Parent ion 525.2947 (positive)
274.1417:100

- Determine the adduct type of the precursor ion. [2M+Na]+
- What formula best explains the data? C14H21NO3
- Fragment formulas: 274.1417 C14H21NNaO3+
- Instrument: Bruker timsTOF Pro 2
- Energy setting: 40 eV
- CCS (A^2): 229.0
